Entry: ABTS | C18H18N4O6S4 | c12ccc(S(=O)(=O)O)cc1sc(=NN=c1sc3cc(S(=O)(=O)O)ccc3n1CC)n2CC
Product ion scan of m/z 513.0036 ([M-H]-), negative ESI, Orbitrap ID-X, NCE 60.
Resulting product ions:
m=212.9551;h=23
m=227.9659;h=30
m=374.9665;h=14
m=390.9619;h=22
m=404.0055;h=11
m=426.9174;h=19
m=454.9239;h=100 [C14H7N4O6S4-]
m=483.9626;h=34 [C16H12N4O6S4-]
